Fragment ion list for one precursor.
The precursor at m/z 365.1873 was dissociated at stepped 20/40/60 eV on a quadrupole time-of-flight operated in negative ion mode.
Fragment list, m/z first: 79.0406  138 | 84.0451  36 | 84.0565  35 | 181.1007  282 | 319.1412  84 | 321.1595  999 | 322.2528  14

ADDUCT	[M-H]-
FORMULA	C22H26N2O3
SMILES	Cc1ccc(C(NC(=O)C(NC(=O)C2CC2)C(C)O)c2ccccc2)cc1
